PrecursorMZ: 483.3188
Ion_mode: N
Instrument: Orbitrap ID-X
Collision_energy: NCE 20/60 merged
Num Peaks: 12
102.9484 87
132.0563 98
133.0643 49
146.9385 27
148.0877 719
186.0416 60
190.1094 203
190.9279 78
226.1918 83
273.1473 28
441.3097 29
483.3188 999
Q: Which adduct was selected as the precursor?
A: [M-H]-
Q: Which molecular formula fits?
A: C25H40N8O2
Q: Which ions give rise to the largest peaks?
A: 226.1918 C12H24N3O-; 190.1094 C9H12N5-; 186.0416 C8H4N5O-; 148.0877 C8H10N3-; 133.0643 C7H7N3-
Q: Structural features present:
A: amide; lactam; secondary amine; pyrazole
Q: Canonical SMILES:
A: c1c(C(C)(C)C)nn2c(NC3CCN(C4CCC(NC(C)(C)C)CC4NC(C)=O)C3=O)ncnc12
